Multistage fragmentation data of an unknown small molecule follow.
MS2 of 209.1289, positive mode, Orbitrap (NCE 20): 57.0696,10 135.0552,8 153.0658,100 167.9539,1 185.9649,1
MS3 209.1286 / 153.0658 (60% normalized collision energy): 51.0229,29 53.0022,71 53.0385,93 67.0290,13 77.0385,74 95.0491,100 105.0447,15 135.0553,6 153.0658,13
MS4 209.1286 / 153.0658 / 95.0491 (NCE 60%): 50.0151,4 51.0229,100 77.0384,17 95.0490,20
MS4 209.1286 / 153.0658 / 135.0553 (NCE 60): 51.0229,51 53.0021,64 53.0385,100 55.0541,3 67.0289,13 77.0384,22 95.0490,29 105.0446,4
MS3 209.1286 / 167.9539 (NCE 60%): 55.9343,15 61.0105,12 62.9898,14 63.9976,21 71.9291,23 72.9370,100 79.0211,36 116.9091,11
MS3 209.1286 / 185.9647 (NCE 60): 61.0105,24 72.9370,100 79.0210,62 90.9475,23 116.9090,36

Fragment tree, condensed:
C11H17N2O2+, minus C4H8 gives C7H9N2O2+, minus CH2N2O gives C6H7O+
C11H17N2O2+, minus C4H8 gives C7H9N2O2+, minus H2O gives C7H7N2O+
1. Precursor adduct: [M+H]+
2. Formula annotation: C11H16N2O2
3. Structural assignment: CC(C)(C)n1nc(C(=O)O)cc1C1CC1
